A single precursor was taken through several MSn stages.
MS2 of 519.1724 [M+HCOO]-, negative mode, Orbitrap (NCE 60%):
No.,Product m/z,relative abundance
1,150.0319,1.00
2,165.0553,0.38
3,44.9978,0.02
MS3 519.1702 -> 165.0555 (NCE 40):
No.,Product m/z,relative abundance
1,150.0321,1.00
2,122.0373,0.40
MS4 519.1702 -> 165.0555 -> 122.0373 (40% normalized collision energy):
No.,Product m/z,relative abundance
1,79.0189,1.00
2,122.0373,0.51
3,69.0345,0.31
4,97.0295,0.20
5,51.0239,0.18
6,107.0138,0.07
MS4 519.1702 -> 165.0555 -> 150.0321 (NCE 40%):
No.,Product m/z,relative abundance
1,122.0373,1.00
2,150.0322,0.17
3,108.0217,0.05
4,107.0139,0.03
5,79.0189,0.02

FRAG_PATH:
C22H31O14- -(C13H22O11)-> C9H9O3- -(C2H3O)-> C7H6O2-
C22H31O14- -(C13H22O11)-> C9H9O3- -(CH3)-> C8H6O3-
{"formula": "C21H30O12", "smiles": "COc1cc(C(C)=O)ccc1OC1OC(COC2OC(C)C(O)C(O)C2O)C(O)C(O)C1O", "name": "2-methoxy-4-acetylphenol 1-O-alpha-rhamnopyranosyl-(1''->6')-beta-glucopyranoside"}
